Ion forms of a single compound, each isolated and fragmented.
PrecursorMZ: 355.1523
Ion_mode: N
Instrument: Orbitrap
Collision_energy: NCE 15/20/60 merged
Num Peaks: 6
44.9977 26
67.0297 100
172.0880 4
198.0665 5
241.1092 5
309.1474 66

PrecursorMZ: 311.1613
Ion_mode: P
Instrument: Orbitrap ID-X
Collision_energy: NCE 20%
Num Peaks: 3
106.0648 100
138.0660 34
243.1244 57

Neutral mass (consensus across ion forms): 310.1541 from 355.1523 as [M+HCOO]-; 310.1540 from 311.1613 as [M+H]+
Formula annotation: C16H18N6O
Q: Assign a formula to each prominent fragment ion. from the [M+HCOO]- precursor, 309.1474 C16H17N6O-, 241.1092 C13H13N4O-, 198.0665 C11H8N3O-, 172.0880 C10H10N3-, 67.0297 C3H3N2-
SMILES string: O=C(Nc1ccc(Cn2ccnc2)cc1)Nc1cc(C)n(C)n1
